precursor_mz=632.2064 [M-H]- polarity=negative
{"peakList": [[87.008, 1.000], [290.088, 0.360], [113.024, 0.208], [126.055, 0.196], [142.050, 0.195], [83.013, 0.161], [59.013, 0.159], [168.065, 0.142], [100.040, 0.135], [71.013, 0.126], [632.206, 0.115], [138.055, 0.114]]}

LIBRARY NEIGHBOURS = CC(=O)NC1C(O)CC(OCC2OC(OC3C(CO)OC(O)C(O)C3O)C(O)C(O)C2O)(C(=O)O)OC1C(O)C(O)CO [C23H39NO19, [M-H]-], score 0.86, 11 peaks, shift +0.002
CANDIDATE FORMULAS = C31H35ClF3N5O2S (-2.4 ppm), C19H41Cl2F3N9O3PS (+2.7 ppm), C23H39NO19 (+3.2 ppm), C29H32Cl2F3N9 (+4.3 ppm), C18H39ClF3N9O6S2 (+5.0 ppm); 392 CHNOPSFCl formulas within 5 ppm
FORMULA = C23H39NO19
CLASS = Fatty Acyls
SMILES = CC(=O)NC1C(O)CC(OC2C(O)C(CO)OC(OC(C(O)CO)C(O)C(O)C=O)C2O)(C(=O)O)OC1C(O)C(O)CO
NAME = 3'-Sialyllactose
INSTRUMENT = Orbitrap ID-X
COLLISION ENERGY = stepped or merged NCE 20/45/60
